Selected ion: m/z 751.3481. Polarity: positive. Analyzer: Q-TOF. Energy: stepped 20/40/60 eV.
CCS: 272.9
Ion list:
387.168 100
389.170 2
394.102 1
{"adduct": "[2M+Na]+", "formula": "C22H24N2O3", "fragments": "387.168 C22H24N2NaO3+"}
